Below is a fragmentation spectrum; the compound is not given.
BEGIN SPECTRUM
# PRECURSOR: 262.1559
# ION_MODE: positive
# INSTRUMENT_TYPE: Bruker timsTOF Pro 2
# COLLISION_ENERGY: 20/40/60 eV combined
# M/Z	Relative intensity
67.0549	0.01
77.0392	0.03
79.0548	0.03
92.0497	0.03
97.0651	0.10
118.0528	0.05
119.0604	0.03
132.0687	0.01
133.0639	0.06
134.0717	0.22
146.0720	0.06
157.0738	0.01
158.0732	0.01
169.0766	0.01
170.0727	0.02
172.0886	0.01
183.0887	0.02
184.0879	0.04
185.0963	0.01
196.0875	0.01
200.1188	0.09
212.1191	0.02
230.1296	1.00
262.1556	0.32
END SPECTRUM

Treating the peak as [M+H]+ leaves a neutral of 262.1559 - 1.0073 = 261.1486 Da.
Got 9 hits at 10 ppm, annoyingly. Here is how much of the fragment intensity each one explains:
C11H20FN3O3 -0.9 ppm, 68%
C12H24NO3P -2.9 ppm, 12%
C14H19N3O2 +3.4 ppm, 94%
C13H24ClNO2 -3.6 ppm, 7%
C7H16FN9O +9.3 ppm, 30%
Fragment-based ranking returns C14H19N3O2; error = +3.4 ppm, RDBE = 7.
Top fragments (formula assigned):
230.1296 C13H16N3O+, loss of methanol (CH4O)
200.1188 C12H14N3+, loss of C2H6O2
184.0879 C11H10N3+, loss of C3H10O2
146.0720 C8H8N3+, loss of C6H12O2
134.0717 C7H8N3+, loss of C7H12O2
118.0528 C7H6N2+, loss of C7H14NO2
97.0651 C6H9O+, loss of C8H11N3O
Record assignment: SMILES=c1cccc2[nH]c(NCC3(OC)CCOCC3)nc12; formula=C14H19N3O2
